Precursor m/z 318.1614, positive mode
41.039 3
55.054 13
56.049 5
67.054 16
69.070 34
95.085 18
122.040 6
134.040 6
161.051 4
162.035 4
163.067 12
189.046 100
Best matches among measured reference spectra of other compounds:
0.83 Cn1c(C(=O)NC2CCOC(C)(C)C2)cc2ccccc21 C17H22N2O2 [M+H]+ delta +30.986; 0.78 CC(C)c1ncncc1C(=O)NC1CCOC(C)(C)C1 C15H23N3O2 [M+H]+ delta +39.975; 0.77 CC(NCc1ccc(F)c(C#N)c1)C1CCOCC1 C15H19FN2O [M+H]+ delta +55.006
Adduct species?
[M+H]+
Formula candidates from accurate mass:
C17H20FN3O2 (+0.5 ppm), C10H20FN9S (-1.6 ppm), C19H24ClNO (-1.6 ppm), C20H19N3O (+4.1 ppm), C12H20F5N3O (+4.6 ppm); 15 CHNOPSFCl formulas within 5 ppm
Neutral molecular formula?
C17H20FN3O2
What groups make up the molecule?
amide; benzene ring; pyrazole; aryl fluoride
Predicted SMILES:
CC1(C)CC(NC(=O)c2cnn(-c3ccccc3F)c2)CCO1
Instrument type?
Orbitrap ID-X
Which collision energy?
60% (normalized)
